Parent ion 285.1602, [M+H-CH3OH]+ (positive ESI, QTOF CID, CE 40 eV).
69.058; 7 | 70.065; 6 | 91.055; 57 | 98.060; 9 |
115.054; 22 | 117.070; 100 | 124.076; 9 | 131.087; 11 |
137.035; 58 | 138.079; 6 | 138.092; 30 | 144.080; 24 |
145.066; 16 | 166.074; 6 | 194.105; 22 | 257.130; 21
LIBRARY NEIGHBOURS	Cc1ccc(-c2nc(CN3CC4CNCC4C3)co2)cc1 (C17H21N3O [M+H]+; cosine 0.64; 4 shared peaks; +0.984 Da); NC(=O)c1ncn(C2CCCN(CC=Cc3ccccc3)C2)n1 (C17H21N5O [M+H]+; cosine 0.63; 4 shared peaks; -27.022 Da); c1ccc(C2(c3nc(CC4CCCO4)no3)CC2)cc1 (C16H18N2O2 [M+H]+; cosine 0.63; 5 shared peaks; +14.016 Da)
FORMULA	C18H24N2O3
FRAGMENTS	257.130 C15H17N2O2+, 194.105 C10H14N2O2+, 144.080 C10H10N+, 138.092 C8H12NO+, 137.035 C6H5N2O2+, 117.070 C9H9+, 115.054 C9H7+, 91.055 C7H7+
NEUTRAL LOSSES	C2H4 (ethylene) to 257.130
SMILES	c1(CC2(C(=O)NC3CCN(C(=O)OC)C3)CCC2)ccccc1
